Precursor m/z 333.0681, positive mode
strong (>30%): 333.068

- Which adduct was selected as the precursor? [M+H]+
- What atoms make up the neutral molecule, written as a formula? C14H13ClN6S
- What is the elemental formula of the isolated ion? C14H14ClN6S+
- What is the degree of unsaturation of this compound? 11
- MS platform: Orbitrap ID-X
- Collision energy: 20% (normalized)
